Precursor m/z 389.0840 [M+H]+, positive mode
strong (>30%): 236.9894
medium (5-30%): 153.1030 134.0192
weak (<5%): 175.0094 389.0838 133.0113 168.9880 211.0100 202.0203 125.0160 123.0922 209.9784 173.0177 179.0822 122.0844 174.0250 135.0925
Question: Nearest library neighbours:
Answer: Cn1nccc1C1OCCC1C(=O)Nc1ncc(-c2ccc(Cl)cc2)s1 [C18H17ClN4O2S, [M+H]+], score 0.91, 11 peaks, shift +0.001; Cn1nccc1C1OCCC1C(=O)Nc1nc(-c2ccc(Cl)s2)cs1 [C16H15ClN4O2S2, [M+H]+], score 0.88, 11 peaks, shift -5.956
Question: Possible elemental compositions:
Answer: C15H12N6O7 (-0.1 ppm), C18H17ClN4O2S (+1.7 ppm), C15H13ClN8O3 (-8.2 ppm); 200 CHNOPSFCl formulas within 10 ppm
Question: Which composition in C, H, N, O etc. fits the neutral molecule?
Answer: C18H17ClN4O2S
Question: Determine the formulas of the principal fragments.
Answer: 236.9894 C10H6ClN2OS+, 211.0100 C9H8ClN2S+, 153.1030 C8H13N2O+
Question: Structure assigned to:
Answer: (2R,3R)-N-[4-(4-chlorophenyl)-1,3-thiazol-2-yl]-2-(1-methyl-1H-pyrazol-5-yl)oxolane-3-carboxamide
Question: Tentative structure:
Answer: Cn1nccc1C1OCCC1C(=O)Nc1nc(-c2ccc(Cl)cc2)cs1
Question: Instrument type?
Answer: Bruker timsTOF Pro 2
Question: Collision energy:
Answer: stepped 20/40/60 eV
Question: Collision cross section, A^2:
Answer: 192.8
